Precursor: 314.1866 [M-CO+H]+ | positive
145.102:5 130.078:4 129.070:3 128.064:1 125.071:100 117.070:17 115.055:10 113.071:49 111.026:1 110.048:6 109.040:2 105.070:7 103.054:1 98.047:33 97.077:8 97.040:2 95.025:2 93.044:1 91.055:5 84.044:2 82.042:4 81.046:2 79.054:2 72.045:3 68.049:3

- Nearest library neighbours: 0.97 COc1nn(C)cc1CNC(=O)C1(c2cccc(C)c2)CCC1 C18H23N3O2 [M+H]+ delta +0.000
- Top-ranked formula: C19H23N3O3
- Main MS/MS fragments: 125.071 C6H9N2O+; 117.070 C9H9+; 113.071 C5H9N2O+
- Are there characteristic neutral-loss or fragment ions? 91.055 = benzyl/tropylium
- Annotation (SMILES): COCCn1nc(C(=O)NC2CCCCc3ccccc32)ccc1=O
- Which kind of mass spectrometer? Bruker timsTOF Pro 2
- Collision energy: 60 eV
- Collision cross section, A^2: 178.0
